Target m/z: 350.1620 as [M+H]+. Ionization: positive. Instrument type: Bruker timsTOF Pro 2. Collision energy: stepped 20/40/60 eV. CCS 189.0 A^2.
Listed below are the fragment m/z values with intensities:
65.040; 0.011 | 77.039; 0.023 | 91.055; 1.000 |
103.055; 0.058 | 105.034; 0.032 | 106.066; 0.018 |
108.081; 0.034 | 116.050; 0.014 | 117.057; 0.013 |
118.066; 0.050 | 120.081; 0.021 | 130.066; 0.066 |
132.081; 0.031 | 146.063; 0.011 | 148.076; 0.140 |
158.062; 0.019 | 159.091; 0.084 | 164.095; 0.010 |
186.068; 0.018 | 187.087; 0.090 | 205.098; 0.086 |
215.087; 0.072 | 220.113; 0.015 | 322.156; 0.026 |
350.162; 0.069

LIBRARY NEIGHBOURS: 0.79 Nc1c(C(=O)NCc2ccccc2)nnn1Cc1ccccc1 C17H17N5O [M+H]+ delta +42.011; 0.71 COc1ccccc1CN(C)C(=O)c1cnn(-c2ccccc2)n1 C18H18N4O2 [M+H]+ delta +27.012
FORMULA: C19H19N5O2
FRAGMENTS: 205.098 C11H13N2O2+; 187.087 C11H11N2O+; 159.091 C10H11N2+; 148.076 C9H10NO+; 91.055 C7H7+
SMILES: c1cccc(CNC(=O)CNC(=O)Cn2cc(-c3ccccc3)nn2)c1
NAME: N-benzyl-2-[2-(4-phenyl-1H-1,2,3-triazol-1-yl)acetamido]acetamide
